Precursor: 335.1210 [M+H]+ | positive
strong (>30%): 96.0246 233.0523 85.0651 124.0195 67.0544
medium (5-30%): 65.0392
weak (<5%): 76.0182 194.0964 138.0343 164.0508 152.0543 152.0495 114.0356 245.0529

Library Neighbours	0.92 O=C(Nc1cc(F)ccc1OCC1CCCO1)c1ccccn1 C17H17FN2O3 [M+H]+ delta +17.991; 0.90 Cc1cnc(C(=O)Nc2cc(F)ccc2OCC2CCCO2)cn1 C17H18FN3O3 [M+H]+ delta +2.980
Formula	C17H16F2N2O3
Fragments	233.0523 C12H7F2N2O+; 96.0246 C5H3FN+; 85.0651 C5H9O+
Smiles	O=C(Nc1cc(F)ccc1OCC1CCCO1)c1ccc(F)cn1
Instrument	Bruker timsTOF Pro 2
Collision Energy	40 eV
Ccs	171.3
